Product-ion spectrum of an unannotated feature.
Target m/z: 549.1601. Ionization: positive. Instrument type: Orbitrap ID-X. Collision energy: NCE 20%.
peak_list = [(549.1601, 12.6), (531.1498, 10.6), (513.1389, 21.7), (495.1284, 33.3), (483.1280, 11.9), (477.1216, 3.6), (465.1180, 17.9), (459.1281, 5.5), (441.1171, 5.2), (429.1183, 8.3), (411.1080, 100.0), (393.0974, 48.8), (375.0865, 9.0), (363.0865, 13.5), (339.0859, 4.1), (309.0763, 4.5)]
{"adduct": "[M+H]+", "neutral_mass": "548.1530", "precursor_ion": "C26H29O13+", "fragments": "531.1498 C26H27O12+, 513.1389 C26H25O11+, 495.1284 C26H23O10+, 483.1280 C25H23O10+, 465.1180 C25H21O9+, 411.1080 C22H19O8+, 393.0974 C22H17O7+, 363.0865 C21H15O6+", "neutral_losses": "H2O (water) to 531.1498, H4O2 (two waters) to 513.1389", "formula": "C26H28O13", "np_class": "Shikimates and Phenylpropanoids; Flavonoids; Flavones", "smiles": "O=c1cc(-c2ccccc2)oc2c(C3OCC(O)C(O)C3O)c(O)c(C3OC(CO)C(O)C(O)C3O)c(O)c12", "name": "Chrysin 6-C-glucoside 8-C-arabinoside"}
